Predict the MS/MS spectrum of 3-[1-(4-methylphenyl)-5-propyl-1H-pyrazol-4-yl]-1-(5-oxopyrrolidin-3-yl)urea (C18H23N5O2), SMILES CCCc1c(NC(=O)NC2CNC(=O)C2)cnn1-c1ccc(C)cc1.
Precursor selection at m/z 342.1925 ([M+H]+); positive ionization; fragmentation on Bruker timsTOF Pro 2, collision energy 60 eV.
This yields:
MZ 91.055 INT 0.66 (C7H7+)
MZ 118.066 INT 0.60
MZ 130.066 INT 0.47
MZ 145.078 INT 0.48
MZ 157.077 INT 0.57 (C10H9N2+)
MZ 158.087 INT 0.62
MZ 160.113 INT 0.59
MZ 169.077 INT 0.50 (C11H9N2+)
MZ 170.076 INT 0.49
MZ 184.091 INT 0.94
MZ 200.083 INT 0.54 (C11H10N3O+)
MZ 213.091 INT 1.00
CCS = 190.3
